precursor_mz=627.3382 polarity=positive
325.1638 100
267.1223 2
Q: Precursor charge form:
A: [2M+Na]+
Q: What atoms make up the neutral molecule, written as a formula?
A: C16H22N4O2
Q: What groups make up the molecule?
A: amide; alcohol; tertiary amine; benzene ring; imidazole
Q: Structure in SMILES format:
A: CC(CO)N1CCCN(C(=O)c2cccc3[nH]cnc23)CC1
Q: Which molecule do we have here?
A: 2-[4-(1H-1,3-benzodiazole-4-carbonyl)-1,4-diazepan-1-yl]propan-1-ol
Q: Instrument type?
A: Bruker timsTOF Pro 2
Q: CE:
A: stepped 20/40/60 eV
Q: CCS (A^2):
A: 237.0
